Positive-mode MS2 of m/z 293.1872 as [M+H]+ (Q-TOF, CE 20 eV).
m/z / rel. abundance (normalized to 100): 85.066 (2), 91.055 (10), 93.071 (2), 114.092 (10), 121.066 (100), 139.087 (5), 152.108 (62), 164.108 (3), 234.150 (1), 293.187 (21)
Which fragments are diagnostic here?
91.055 = benzyl/tropylium
MolecularFormula:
C16H24N2O3
Elucidated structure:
COc1ccccc1CN(C)C(=O)C1(OC)CCNCC1
